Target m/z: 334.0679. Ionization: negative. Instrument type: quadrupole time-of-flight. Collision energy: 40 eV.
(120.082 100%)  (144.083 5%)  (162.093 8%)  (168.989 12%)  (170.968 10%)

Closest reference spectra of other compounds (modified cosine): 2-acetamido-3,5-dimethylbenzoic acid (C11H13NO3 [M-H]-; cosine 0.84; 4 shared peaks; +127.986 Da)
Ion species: [M-H]-
Candidate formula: C17H18ClNO2S
Anyone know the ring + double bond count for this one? 9
Groups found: amide, benzene ring, aryl chloride
Compound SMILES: c1cc(Cl)cc(CS(=O)CC(=O)Nc2c(C)cccc2C)c1
